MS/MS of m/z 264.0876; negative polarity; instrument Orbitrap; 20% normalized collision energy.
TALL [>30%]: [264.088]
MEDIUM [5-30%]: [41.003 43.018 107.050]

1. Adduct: [M-H]-
2. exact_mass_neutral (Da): 265.0950
3. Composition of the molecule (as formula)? C13H15NO5
4. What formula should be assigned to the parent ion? C13H14NO5-
5. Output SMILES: O=C(O)C1CN(C(=O)OCc2ccccc2)CCO1
